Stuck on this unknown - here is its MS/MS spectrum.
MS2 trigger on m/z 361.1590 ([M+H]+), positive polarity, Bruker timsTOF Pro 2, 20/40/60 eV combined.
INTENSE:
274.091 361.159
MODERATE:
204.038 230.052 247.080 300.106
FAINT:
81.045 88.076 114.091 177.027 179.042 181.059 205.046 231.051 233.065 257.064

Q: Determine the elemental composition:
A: C17H18F2N6O
Q: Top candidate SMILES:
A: OCCN1CCN(c2ncnc3c2cnn3-c2ccc(F)c(F)c2)CC1
Q: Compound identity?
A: 2-{4-[1-(3,4-difluorophenyl)-1H-pyrazolo[3,4-d]pyrimidin-4-yl]piperazin-1-yl}ethan-1-ol
